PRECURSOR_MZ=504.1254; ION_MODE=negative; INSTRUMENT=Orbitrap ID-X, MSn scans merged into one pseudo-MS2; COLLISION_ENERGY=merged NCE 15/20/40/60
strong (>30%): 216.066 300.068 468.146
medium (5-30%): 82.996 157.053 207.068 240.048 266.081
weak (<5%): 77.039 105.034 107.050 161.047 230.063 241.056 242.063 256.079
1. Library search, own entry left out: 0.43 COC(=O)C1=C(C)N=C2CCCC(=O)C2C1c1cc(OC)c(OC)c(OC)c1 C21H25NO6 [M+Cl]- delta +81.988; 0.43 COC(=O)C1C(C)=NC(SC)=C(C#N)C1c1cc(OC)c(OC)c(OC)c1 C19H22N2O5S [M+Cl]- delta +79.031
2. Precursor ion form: [M+Cl]-
3. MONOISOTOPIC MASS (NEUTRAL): 469.1559
4. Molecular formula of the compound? C25H27NO6S
5. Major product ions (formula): 468.146 C25H26NO6S-, 216.066 C12H10NO3-, 82.996 C4H3S-
6. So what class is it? Phenylquinolines
7. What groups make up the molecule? ester; ketone; methoxy; benzene ring; thiophene
8. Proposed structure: COC(=O)C1=C(C)NC2=C(C(=O)CC(c3cccs3)C2)C1c1ccc(OC)c(OC)c1OC
